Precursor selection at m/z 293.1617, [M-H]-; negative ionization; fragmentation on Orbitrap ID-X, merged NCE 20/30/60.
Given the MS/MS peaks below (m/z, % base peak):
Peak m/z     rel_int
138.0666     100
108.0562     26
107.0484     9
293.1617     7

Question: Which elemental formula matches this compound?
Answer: C14H22N4O3
Question: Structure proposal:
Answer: COCc1cc(NC(=O)NC2CCOC(C)(C)C2)ncn1
